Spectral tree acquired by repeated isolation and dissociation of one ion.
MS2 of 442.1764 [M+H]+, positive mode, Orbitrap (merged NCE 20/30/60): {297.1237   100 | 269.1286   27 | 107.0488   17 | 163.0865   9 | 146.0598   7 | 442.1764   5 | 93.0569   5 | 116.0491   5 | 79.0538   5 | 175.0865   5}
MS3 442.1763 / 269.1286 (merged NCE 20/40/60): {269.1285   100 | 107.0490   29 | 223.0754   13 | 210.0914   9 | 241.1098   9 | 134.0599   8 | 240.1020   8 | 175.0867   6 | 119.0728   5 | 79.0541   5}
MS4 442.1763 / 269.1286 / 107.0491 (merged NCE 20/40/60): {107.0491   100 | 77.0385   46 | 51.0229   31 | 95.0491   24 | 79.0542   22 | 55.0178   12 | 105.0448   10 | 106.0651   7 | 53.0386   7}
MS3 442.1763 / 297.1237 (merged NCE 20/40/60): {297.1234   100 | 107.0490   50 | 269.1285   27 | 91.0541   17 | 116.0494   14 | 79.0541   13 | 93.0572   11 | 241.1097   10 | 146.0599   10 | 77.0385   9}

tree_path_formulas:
C26H24N3O4+, minus C10H7NO2 gives C16H17N2O2+, minus C9H10N2O gives C7H7O+
C26H24N3O4+, minus C9H7NO gives C17H17N2O3+
- Molecular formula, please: C26H23N3O4
- SMILES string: COc1ccc(C=NNC(=O)COc2ccccc2)cc1COc1cccc2cccnc12
